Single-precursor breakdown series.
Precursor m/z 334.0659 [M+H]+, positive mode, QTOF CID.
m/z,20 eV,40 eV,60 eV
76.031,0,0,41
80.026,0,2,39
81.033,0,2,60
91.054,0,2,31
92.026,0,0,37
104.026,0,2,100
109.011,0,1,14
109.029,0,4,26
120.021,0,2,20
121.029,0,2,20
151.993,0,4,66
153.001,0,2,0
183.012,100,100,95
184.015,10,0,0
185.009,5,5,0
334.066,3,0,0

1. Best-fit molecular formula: C15H12FN3O3S
2. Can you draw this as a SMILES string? CS(=O)(=O)c1ccccc1C(=O)Nc1nc2ccc(F)cc2[nH]1
